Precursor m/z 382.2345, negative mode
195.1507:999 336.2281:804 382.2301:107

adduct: [M+HCOO]-
formula: C18H31N3O3
neutral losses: CH2O2 (formic acid from the adduct) to 336.2281
smiles: COC1CCCC1NC(=O)N1CCN(C(C)=O)C2(CCCCC2)C1
instrument: Bruker timsTOF Pro 2
collision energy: 20/40/60 eV combined
ccs: 195.4
